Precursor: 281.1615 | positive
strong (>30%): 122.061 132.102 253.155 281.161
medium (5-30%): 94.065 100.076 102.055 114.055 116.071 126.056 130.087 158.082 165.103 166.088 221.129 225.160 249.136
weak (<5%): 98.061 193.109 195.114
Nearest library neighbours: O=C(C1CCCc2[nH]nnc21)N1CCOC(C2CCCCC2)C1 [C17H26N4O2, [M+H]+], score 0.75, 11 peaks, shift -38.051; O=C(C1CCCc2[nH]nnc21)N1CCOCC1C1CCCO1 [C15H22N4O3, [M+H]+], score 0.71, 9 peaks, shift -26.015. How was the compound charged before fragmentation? [M+H]+. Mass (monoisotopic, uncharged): 280.1535. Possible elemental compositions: C13H20N4O3 (+2.4 ppm), C11H22F2N4S (+3.2 ppm), C12H25ClN2O3 (-4.1 ppm), C13H28O2S2 (+4.1 ppm); 12 CHNOPSFCl formulas within 10 ppm. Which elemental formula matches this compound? C13H20N4O3. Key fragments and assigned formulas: 166.088 C9H12NO2+, 132.102 C6H14NO2+, 122.061 C7H8NO+, 102.055 C4H8NO2+, 94.065 C6H8N+. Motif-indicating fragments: 100.076 = methylene-morpholinium. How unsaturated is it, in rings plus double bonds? 6. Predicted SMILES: COCC1CN(C(=O)C2CCCc3[nH]nnc32)CCO1. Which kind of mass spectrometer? Bruker timsTOF Pro 2. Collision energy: 20 eV. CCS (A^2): 162.4.
